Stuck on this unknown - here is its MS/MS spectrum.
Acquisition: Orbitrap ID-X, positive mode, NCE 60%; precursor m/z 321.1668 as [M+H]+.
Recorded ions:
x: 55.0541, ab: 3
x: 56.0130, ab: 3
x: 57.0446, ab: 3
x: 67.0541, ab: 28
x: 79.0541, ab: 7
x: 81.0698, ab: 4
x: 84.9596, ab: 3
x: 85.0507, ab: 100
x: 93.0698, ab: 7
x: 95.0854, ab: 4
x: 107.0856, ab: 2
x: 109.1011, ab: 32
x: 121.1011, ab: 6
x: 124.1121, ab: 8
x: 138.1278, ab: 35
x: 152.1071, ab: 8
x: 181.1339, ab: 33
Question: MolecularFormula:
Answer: C14H20N6O3
Question: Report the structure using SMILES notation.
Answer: n1cn[nH]c1NC(=O)CN1C(=O)NC2(CCC(CC)CC2)C1=O
